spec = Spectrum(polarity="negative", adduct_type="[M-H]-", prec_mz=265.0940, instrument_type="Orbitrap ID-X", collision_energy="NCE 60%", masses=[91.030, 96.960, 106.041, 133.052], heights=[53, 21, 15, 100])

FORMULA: C11H14N4O4
CLASS: Nucleosides, nucleotides, and analogues > Pyrrolopyrimidine nucleosides and nucleotides
SMILES: Nc1ncnc2c1ccn2C1OC(CO)C(O)C1O
NAME: tubercidin
MAIN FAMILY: Streptomycetaceae
